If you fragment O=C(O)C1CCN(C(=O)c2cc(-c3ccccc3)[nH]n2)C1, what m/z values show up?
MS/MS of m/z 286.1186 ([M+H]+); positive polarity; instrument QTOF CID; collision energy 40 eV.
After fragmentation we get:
(171.0561 | 1.000) [C10H7N2O+]
(116.0500 | 0.151)
(115.0550 | 0.074)
